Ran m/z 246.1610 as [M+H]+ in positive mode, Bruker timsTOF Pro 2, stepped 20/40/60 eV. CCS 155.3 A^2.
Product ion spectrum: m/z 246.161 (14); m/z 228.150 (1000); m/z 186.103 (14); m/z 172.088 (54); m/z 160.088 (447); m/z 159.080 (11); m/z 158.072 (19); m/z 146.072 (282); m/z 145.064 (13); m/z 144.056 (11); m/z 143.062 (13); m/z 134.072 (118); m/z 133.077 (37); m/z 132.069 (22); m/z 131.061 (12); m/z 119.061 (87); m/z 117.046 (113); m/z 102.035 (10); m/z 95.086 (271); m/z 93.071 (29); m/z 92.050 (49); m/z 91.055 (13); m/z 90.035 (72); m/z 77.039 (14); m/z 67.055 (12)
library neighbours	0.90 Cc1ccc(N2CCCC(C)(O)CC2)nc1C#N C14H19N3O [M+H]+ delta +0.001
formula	C14H19N3O
fragments	228.150 C14H18N3+; 160.088 C9H10N3+; 146.072 C8H8N3+
rdbe	7
groups	alcohol, nitrile, pyridine
smiles	Cc1ccnc(N2CCCC(C)(O)CC2)c1C#N
